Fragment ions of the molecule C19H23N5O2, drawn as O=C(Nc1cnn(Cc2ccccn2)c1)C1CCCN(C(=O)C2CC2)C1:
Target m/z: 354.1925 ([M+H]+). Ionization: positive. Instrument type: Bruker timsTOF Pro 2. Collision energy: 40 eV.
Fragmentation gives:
STRONG [over 30%]: 84.081 [C5H10N+], 112.076 [C6H10NO+], 152.107 [C9H14NO+], 175.098 [C9H11N4+]. MEDIUM [5 to 30%]: 69.034 [C4H5O+], 92.050 [C6H6N+], 110.060 [C6H8NO+], 180.103 [C10H14NO2+], 187.098 [C10H11N4+], 257.140 [C14H17N4O+], 268.156 [C15H18N5+], 286.166 [C15H20N5O+]. WEAK [up to 5%]: 158.071 [C9H8N3+], 225.114 [C13H13N4+], 251.129 [C15H15N4+].
Ion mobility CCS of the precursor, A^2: 188.1
